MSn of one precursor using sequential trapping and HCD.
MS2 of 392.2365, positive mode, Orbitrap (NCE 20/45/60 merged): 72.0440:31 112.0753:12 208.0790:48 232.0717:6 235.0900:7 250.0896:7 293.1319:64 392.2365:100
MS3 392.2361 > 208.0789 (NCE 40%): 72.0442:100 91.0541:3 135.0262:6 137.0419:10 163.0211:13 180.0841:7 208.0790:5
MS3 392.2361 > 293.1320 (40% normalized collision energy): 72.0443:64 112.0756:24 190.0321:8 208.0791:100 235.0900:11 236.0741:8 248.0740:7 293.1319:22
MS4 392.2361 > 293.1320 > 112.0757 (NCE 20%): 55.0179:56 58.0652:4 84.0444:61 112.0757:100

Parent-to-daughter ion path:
C21H34N3O2S+ -(C10H20N2O)-> C11H14NOS+
C21H34N3O2S+ -(C6H13N)-> C15H21N2O2S+ -(C9H11NOS)-> C6H10NO+
adduct: [M+H]+
formula: C21H33N3O2S
smiles: CC1CCN(CCCNC(=O)C2CCc3sc(C(=O)N(C)C)cc3C2)CC1
name: N2,N2-DIMETHYL-N5-[3-(4-METHYLPIPERIDIN-1-YL)PROPYL]-4,5,6,7-TETRAHYDRO-1-BENZOTHIOPHENE-2,5-DICARBOXAMIDE
